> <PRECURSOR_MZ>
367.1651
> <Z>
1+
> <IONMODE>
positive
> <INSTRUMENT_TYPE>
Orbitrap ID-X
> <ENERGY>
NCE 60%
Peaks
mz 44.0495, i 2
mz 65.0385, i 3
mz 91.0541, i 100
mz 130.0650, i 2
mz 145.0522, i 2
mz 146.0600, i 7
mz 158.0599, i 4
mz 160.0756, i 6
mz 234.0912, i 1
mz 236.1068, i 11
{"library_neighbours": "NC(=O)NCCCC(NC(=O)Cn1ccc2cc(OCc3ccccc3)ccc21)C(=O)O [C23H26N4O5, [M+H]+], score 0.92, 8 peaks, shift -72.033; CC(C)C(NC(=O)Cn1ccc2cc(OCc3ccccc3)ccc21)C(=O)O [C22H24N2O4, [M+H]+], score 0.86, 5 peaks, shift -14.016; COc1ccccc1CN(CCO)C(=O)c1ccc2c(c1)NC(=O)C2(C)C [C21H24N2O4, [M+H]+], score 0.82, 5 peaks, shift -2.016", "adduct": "[M+H]+", "formula": "C21H22N2O4", "class": "Organic acids and derivatives > Carboxylic acids and derivatives > Amino acids, peptides, and analogues", "smiles": "CC(NC(=O)CCn1ccc2ccc(OCc3ccccc3)cc21)C(=O)O"}
